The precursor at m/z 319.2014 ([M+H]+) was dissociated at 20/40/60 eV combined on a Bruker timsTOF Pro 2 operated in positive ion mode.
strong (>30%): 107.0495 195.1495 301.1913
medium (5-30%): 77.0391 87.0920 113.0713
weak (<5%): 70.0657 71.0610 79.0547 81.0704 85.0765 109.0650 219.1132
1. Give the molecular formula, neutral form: C18H26N2O3
2. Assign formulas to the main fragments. 301.1913 C18H25N2O2+, 195.1495 C11H19N2O+, 113.0713 C5H9N2O+, 107.0495 C7H7O+, 87.0920 C4H11N2+, 85.0765 C4H9N2+, 79.0547 C6H7+, 77.0391 C6H5+
3. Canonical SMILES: CC(O)(CC(=O)N1CCN(Cc2ccc(O)cc2)CC1)C1CC1
